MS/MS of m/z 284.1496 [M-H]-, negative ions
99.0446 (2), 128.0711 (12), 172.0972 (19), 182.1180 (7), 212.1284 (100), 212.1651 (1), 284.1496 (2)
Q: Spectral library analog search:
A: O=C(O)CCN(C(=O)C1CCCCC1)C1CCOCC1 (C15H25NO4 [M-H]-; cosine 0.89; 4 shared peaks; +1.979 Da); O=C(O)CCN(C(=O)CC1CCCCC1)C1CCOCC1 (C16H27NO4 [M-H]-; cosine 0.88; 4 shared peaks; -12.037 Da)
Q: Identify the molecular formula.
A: C14H23NO5
Q: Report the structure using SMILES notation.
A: O=C(O)CCN(CC1CCCO1)C(=O)C1CCCOC1
Q: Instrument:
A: Orbitrap ID-X
Q: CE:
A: NCE 30%
